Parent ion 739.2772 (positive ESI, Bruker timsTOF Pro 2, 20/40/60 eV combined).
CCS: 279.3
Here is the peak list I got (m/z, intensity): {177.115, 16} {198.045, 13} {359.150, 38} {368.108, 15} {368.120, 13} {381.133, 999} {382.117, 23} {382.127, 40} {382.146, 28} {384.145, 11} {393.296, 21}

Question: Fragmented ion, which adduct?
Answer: [2M+Na]+
Question: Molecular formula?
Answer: C21H18N4O2
Question: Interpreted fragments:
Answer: 381.133 C21H18N4NaO2+
Question: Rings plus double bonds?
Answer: 15
Question: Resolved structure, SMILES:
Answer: Cc1ccc(-c2cc(C(=O)Nc3cccc(-c4nccn4C)c3)on2)cc1
